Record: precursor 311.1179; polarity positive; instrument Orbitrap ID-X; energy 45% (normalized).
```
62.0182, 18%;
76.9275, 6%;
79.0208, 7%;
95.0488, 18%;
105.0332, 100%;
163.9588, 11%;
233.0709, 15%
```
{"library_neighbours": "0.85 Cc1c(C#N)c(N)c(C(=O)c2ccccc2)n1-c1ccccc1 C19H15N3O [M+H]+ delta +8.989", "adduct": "[M+H]+", "formula": "C21H14N2O", "fragments": "233.0709 C15H9N2O+; 105.0332 C7H5O+", "smiles": "c1(C(=O)c2c(C)c(C#N)c3c4ccccc4ccn23)ccccc1", "name": "3-benzoyl-2-methylpyrrolo[2,1-a]isoquinoline-1-carbonitrile"}
